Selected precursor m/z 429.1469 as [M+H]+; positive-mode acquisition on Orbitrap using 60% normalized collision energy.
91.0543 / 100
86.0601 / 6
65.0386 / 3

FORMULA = C22H24N2O5S
FRAGMENTS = 91.0543 C7H7+; 86.0601 C4H8NO+
GROUPS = amide; sulfonamide; benzene ring; morpholine
SMILES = CCN1C(C(=O)N2CCOCC2)=C(OCc2ccccc2)c2ccccc2S1(=O)=O
NAME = benzyl 2-ethyl-3-(4-morpholinylcarbonyl)-1,1-dioxido-2H-1,2-benzothiazin-4-yl ether
